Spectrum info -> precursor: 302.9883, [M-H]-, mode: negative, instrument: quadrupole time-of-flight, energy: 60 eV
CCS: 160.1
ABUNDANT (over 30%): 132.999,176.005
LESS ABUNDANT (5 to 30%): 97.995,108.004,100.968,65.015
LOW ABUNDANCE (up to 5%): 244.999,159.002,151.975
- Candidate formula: C11H7F3N2OS2
- Please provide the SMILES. O=C(Nc1nccs1)c1ccc(SC(F)(F)F)cc1
